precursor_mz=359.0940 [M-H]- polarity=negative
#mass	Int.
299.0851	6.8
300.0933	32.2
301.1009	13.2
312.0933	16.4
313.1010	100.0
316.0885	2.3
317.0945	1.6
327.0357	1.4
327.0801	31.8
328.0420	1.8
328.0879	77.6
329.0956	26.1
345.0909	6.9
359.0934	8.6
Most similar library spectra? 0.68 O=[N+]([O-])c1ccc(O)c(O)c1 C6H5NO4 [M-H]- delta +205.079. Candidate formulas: C15H13F5N4O (+0.9 ppm), C12H23ClFN2O5P (-1.2 ppm), C12H14F6N4O2 (-2.3 ppm), C20H13FN4O2 (-2.7 ppm), C13H18FN4O5P (+3.9 ppm); 61 CHNOPSFCl formulas within 5 ppm. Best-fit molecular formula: C20H13FN4O2. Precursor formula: C20H12FN4O2-. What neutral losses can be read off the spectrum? NO2 (a nitro radical) to 313.1010. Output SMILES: O=[N+]([O-])c1ccc(-c2nc(-c3ccc(F)cc3)c(-c3ccncc3)[nH]2)cc1. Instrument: Orbitrap ID-X. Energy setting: NCE 60%.
